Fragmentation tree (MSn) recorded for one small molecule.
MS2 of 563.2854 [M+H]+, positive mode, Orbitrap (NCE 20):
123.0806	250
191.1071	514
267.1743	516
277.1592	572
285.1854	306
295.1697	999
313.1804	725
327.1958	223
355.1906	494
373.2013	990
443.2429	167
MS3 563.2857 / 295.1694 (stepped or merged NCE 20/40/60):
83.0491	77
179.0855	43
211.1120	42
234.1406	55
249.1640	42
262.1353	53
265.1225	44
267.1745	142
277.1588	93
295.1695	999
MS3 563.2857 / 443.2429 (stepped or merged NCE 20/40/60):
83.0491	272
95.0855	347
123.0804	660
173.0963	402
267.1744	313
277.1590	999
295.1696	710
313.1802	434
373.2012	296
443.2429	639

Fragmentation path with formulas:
C30H43O10+, minus C4H8O4 gives C26H35O6+
{"formula": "C30H42O10", "class": "Diterpenoids", "smiles": "CCCC(=O)OC1C(C)CC2(OC(C)=O)C(=O)C3(C)C4CC(C)(C)C(OC(C)=O)C4C(=O)C3(C)C(OC(C)=O)C12"}
